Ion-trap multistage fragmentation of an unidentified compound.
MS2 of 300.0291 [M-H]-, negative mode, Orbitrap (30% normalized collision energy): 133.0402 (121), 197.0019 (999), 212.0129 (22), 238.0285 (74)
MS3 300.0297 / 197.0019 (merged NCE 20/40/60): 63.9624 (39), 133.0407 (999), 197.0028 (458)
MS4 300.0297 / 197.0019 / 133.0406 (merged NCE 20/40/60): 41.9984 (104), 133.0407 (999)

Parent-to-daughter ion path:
C10H10N3O6S-, minus C3H5NO3 gives C7H5N2O3S-, minus O2S gives C7H5N2O-
formula: C10H11N3O6S
smiles: O=C(O)C(CO)NS(=O)(=O)c1ccc2[nH]c(=O)[nH]c2c1
